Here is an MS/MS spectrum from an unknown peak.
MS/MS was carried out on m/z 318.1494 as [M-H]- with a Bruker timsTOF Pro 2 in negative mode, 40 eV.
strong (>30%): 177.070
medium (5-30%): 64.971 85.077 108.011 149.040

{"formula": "C13H25N3O4S", "groups": "sulfonamide; urea; piperazine", "smiles": "CCS(=O)(=O)N1CCN(C(=O)NC2CCCOCC2)CC1", "name": "4-(ethanesulfonyl)-N-(oxepan-4-yl)piperazine-1-carboxamide"}
